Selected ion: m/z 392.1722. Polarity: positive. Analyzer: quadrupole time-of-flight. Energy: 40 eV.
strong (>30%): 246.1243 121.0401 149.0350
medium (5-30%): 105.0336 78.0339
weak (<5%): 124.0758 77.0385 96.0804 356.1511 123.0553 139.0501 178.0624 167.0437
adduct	[M+H]+
precursor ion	C21H22N5O3+
formula	C21H21N5O3
rdbe	14
smiles	NC(=O)c1ccc(C(=O)N2CCCCCC2c2noc(-c3ccccc3)n2)nc1
name	6-[2-(5-phenyl-1,2,4-oxadiazol-3-yl)azepane-1-carbonyl]pyridine-3-carboxamide
